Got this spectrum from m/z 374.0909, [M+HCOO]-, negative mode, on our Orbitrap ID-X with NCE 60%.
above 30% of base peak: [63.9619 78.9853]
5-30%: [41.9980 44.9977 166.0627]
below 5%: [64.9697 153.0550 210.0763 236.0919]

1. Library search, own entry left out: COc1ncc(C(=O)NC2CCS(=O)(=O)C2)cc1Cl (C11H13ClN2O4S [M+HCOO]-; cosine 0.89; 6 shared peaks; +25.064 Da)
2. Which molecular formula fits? C14H19NO6S
3. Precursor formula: C15H20NO8S-
4. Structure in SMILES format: COc1cc(C(=O)NC2CCS(=O)(=O)C2)cc(OC)c1OC
